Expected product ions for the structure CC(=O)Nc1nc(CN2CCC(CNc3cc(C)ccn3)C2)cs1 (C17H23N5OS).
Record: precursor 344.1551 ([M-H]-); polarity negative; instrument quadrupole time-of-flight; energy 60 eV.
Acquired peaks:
83.0255:1.00
97.9945:0.08 [C3H2N2S-]
105.0329:0.03
107.0617:0.10 [C6H7N2-]
111.0025:0.09 [C4H3N2S-]
112.0084:0.06 [C4H4N2S-]
154.0199:0.03
190.1335:0.03 [C11H16N3-]
CCS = 182.4
